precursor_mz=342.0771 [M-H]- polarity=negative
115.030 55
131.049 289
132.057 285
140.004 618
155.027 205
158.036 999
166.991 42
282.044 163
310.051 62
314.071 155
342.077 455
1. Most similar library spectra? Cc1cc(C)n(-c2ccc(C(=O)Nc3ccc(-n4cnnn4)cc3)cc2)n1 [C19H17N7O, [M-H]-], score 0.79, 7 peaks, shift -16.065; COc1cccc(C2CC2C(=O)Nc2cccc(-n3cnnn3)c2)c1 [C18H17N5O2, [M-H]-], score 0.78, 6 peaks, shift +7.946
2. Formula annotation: C16H14ClN5O2
3. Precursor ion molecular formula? C16H13ClN5O2-
4. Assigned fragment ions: 310.051 C15H9ClN5O-; 166.991 C8H4ClO2-; 155.027 C8H8ClO-; 131.049 C9H7O-
5. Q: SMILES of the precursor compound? COc1ccc(Cl)cc1CC(=O)Nc1cccc(-n2cnnn2)c1
6. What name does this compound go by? 2-(5-chloro-2-methoxyphenyl)-N-[3-(1H-1,2,3,4-tetrazol-1-yl)phenyl]acetamide
7. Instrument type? Bruker timsTOF Pro 2
8. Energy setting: 20/40/60 eV combined
9. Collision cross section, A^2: 180.8
